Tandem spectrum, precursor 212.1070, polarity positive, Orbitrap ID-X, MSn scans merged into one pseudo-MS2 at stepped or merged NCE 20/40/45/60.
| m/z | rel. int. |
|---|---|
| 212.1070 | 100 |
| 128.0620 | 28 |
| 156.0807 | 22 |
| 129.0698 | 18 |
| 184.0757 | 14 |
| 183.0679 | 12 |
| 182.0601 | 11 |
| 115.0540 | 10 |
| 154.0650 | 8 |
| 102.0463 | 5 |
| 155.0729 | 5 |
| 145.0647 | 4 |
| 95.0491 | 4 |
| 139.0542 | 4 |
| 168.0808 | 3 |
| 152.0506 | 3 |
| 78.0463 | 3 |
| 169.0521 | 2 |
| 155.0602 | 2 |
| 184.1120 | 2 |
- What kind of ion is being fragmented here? [M+H-H2O]+
- Neutral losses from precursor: C2H4 (ethylene) to 184.0757
- Which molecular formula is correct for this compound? C14H15NO2
- Canonical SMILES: CCn1cc(-c2ccccc2)c(C(=O)O)c1C
- Molecule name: 1-Ethyl-2-methyl-4-phenyl-1H-pyrrole-3-carboxylic acid
